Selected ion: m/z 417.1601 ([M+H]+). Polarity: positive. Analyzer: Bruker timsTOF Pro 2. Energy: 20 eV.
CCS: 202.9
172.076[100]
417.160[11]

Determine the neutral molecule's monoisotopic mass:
416.1518
Formula:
C20H24N4O4S
What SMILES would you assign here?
Cc1nn(Cc2nc(-c3ccccc3)oc2C)c(C)c1S(=O)(=O)N1CCOCC1
Compound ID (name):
4-({3,5-dimethyl-1-[(5-methyl-2-phenyl-1,3-oxazol-4-yl)methyl]-1H-pyrazol-4-yl}sulfonyl)morpholine
